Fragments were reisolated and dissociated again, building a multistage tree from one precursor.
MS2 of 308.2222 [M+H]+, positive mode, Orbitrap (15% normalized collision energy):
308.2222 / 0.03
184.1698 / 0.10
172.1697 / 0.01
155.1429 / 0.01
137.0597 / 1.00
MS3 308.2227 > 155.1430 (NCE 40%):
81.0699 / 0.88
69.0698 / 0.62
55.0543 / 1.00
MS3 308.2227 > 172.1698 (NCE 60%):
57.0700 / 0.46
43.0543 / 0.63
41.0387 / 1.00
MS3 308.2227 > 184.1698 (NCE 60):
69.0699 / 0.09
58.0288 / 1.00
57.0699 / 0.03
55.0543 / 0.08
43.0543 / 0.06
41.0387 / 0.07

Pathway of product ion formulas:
C18H30NO3+ -(C8H11NO2)-> C10H19O+
C18H30NO3+ -(C8H8O2)-> C10H22NO+
C18H30NO3+ -(C7H8O2)-> C11H22NO+
- Deduce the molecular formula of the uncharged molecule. C18H29NO3
- Assign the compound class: Methoxyphenols
- Predicted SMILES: COc1cc(CNC(=O)CCCCCCC(C)C)ccc1O
- Identity: Dihydrocapsaicin
- Genus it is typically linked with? Capsicum
